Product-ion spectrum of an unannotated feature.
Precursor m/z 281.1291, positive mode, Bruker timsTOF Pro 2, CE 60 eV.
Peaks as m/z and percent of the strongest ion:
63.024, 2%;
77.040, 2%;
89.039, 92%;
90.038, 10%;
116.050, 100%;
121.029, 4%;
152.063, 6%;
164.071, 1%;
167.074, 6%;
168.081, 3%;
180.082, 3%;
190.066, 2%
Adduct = [M+H]+
Formula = C17H16N2O2
Smiles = CN(C)C(=O)c1ccccc1OCc1ccccc1C#N
